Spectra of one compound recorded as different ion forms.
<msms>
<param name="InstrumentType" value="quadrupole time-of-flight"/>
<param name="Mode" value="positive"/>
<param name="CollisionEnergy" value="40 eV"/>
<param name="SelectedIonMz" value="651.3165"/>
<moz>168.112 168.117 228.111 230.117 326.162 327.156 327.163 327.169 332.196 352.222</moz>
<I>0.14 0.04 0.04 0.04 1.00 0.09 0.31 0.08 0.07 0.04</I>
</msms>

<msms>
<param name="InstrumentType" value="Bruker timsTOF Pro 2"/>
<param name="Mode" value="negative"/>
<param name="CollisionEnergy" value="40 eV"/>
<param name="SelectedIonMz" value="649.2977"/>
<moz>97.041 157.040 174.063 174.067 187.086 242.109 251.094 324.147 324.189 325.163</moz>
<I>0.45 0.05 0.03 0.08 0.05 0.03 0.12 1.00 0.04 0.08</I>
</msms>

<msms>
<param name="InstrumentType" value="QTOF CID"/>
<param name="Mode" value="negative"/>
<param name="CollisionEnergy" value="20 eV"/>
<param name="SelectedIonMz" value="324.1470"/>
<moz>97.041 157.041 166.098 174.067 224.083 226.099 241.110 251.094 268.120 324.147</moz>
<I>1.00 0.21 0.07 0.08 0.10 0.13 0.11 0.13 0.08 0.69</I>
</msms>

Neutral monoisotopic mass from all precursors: 325.1546 from 651.3165 as [2M+H]+, 325.1525 from 649.2977 as [2M-H]-, 325.1543 from 324.1470 as [M-H]-.
Formula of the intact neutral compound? C17H19N5O2
Note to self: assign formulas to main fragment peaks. from the [2M+H]+ precursor, 326.162 C17H20N5O2+, 228.111 C13H14N3O+, 168.112 C8H14N3O+
Proposed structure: [nH]1nc(CC(=O)N2CCCC2c2noc(CC)n2)c2ccccc12
